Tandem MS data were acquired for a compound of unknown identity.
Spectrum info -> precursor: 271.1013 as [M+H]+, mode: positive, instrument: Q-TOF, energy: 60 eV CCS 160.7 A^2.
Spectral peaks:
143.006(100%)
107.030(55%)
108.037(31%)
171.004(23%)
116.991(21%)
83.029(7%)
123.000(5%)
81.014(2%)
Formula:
C13H16ClFN2O
Proposed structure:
c1(F)cc(Cl)c(C(=O)N2CCC(CN)C2)cc1C
